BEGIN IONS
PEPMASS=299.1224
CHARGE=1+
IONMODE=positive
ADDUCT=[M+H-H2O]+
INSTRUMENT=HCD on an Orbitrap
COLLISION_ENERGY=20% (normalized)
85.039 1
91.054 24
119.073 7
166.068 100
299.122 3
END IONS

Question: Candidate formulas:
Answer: C15H25O3PS (-1.6 ppm), C17H17F5 (+2.0 ppm), C15H14F2N6 (+2.8 ppm), C17H20N2O2S (+3.6 ppm), C9H16F4N6O2 (-4.4 ppm); 25 CHNOPSFCl formulas within 5 ppm
Question: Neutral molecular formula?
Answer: C17H20N2O2S
Question: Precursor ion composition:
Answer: C17H19N2OS+
Question: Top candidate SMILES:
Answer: CSc1ccc(C(O)CNC(=O)NCc2ccccc2)cc1
